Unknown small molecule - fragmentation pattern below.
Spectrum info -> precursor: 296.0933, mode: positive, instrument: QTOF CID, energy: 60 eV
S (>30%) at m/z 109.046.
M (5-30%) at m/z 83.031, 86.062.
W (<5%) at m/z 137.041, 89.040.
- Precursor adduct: [M+H]+
- Formula: C14H14FNO5
- Proposed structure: O=C(O)C1COCCN1C(=O)C1Cc2cc(F)ccc2O1
